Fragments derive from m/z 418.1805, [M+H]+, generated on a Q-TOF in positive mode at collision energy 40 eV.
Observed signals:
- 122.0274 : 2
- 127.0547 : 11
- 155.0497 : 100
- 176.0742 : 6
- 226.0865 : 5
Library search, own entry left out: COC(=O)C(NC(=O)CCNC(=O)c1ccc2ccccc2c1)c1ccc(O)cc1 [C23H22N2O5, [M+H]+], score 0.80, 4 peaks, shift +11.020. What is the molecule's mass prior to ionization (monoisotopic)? 417.1722. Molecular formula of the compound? C21H27N3O4S. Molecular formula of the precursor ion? C21H28N3O4S+. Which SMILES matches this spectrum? CCS(=O)(=O)N1CCC(NC(=O)CCNC(=O)c2ccc3ccccc3c2)CC1. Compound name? N-[1-(ethanesulfonyl)piperidin-4-yl]-3-[(naphthalen-2-yl)formamido]propanamide.
